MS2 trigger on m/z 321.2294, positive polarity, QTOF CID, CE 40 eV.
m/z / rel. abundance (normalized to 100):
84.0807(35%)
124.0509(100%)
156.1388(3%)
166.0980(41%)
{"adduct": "[M+H]+", "neutral_mass": "320.2212", "formula": "C17H28N4O2", "groups": "urea; piperidine; pyrazole", "smiles": "Cc1cc(NC(=O)N2CCC(OC3CCC3)CC2)nn1C(C)C", "name": "4-cyclobutoxy-N-[5-methyl-1-(propan-2-yl)-1H-pyrazol-3-yl]piperidine-1-carboxamide"}
